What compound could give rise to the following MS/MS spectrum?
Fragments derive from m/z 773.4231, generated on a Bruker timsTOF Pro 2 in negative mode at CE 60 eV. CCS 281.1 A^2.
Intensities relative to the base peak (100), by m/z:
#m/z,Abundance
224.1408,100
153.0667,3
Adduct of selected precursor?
[2M-H]-
Neutral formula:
C21H29N3O4
SMILES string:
Cc1ccc(C(CNC(=O)C2CCN(C(=O)N3CCCC3)CC2)C(=O)O)cc1
